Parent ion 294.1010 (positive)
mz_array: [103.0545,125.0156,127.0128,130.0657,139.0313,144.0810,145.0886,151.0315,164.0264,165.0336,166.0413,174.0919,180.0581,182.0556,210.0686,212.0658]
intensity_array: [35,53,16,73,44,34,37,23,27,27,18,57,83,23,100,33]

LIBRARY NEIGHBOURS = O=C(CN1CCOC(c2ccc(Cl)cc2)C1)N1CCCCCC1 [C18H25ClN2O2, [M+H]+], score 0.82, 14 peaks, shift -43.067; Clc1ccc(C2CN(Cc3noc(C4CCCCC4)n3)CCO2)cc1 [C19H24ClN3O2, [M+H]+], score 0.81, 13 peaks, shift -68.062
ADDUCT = [M+H]+
FORMULA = C14H16ClN3O2
PRECURSOR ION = C14H17ClN3O2+
FRAGMENTS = 210.0686 C11H13ClNO+; 180.0581 C10H11ClN+; 130.0657 C9H8N+
DIAGNOSTIC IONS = 125.0156 = chlorobenzyl
SMILES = Cc1nnc(CN2CCOC(c3ccc(Cl)cc3)C2)o1
INSTRUMENT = Bruker timsTOF Pro 2
COLLISION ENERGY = 40 eV
CCS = 170.7
